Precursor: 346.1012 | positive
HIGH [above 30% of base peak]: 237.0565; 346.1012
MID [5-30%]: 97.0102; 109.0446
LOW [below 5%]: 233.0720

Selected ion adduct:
[M+H]+
Predicted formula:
C17H16FN3O2S
Write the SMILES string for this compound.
Cc1cnc2c(c1SCc1ccccc1F)c(=O)n(C)c(=O)n2C
Instrument:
Orbitrap ID-X
Which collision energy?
NCE 20%
